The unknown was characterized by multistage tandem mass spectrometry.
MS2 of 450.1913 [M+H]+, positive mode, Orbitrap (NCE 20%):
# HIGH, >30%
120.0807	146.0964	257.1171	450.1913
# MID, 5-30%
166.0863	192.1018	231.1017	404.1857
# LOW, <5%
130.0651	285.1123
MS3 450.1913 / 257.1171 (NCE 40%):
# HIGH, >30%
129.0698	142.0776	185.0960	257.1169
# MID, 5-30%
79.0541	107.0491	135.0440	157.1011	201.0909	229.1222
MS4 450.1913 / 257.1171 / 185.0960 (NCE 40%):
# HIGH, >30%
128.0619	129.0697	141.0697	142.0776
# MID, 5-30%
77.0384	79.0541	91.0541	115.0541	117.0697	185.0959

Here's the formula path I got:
C26H28NO6+, minus C10H11NO3 gives C16H17O3+, minus C3H4O2 gives C13H13O+
Chemical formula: C26H27NO6
How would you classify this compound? Organic acids and derivatives > Carboxylic acids and derivatives > Amino acids, peptides, and analogues
Tentative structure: c1cccc(CC(NC(=O)C(C)Oc2ccc3c4c(c(=O)oc3c2C)CCCC4)C(=O)O)c1
